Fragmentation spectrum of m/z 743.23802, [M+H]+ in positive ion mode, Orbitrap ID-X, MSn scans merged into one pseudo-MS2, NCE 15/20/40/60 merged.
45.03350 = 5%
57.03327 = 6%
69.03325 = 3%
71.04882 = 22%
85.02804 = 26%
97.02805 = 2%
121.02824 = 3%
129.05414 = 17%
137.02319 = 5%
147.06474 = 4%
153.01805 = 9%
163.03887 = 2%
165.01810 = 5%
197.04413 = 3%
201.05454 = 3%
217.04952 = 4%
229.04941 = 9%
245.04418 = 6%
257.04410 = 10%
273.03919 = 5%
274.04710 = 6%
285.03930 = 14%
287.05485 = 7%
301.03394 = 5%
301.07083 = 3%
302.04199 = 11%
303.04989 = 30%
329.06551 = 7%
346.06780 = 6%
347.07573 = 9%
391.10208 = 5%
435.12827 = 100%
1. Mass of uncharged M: 742.2320
2. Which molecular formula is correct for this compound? C33H42O19
3. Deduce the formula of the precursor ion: C33H43O19+
4. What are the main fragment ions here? 435.12827 C21H23O10+; 303.04989 C15H11O7+; 129.05414 C6H9O3+; 85.02804 C4H5O2+; 71.04882 C4H7O+
5. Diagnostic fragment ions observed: 153.01805 = flavonoid A-ring RDA ion (1,3A+)
6. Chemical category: Flavonoids / Flavonoid glycosides
7. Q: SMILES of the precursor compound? CC1OC(OCC2OC(Oc3c(-c4ccc(OCCO)c(OCCO)c4)oc4cc(OCCO)cc(O)c4c3=O)C(O)C(O)C2O)C(O)C(O)C1O
8. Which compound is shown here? Troxerutin
